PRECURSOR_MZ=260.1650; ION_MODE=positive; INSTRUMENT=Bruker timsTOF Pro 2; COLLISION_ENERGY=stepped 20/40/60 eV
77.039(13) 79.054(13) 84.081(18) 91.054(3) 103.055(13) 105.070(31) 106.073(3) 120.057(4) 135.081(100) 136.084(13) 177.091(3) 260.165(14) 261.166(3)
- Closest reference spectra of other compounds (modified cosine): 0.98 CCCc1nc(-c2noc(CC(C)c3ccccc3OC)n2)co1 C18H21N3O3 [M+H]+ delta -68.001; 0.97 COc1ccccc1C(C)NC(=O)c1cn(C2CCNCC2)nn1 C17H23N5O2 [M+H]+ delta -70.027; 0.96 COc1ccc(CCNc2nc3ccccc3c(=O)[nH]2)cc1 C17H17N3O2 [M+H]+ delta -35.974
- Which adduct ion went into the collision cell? [M+H-H2O]+
- What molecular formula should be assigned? C16H23NO3
- Major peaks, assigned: 135.081 C9H11O+, 105.070 C8H9+, 103.055 C8H7+, 84.081 C5H10N+, 77.039 C6H5+
- Predicted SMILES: COc1ccccc1C(C)CC(=O)NC1CC(C)(O)C1
